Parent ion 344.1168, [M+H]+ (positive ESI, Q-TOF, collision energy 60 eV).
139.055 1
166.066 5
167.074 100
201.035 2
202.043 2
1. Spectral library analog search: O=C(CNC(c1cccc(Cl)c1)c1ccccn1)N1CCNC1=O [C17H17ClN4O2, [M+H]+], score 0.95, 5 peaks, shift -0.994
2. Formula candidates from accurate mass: C18H18ClN3O2 (+2.2 ppm), C16H23ClNO3P (-2.6 ppm), C16H14F5N3 (-3.7 ppm), C24H13N3 (-4.1 ppm), C12H23Cl2N3O4 (+8.6 ppm); 68 CHNOPSFCl formulas within 10 ppm
3. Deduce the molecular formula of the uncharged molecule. C18H18ClN3O2
4. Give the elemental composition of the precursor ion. C18H19ClN3O2+
5. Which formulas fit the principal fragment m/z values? 167.074 C12H9N+, 166.066 C12H8N+
6. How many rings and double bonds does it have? 11
7. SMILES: O=C1CCC(=O)N1CCNC(c1cccc(Cl)c1)c1ccccn1
